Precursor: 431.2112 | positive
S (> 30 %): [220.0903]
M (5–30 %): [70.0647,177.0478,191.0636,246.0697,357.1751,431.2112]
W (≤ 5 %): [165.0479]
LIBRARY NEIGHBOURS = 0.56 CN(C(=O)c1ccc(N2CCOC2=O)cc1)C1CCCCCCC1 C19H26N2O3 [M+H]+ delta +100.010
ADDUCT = [M+H]+
CANDIDATE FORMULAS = C22H30N4O3S (+0.1 ppm), C15H30N10OS2 (-1.5 ppm), C13H30N6O10 (+3.7 ppm), C18H29F2N6O2P (-4.3 ppm); 63 CHNOPSFCl formulas within 5 ppm
FORMULA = C22H30N4O3S
PRECURSOR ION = C22H31N4O3S+
SMILES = CCOC(=O)C1CCC(CNC(=O)N2CCCn3nc(-c4cccs4)cc3C2)CC1
INSTRUMENT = Orbitrap ID-X
COLLISION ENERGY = 30% (normalized)
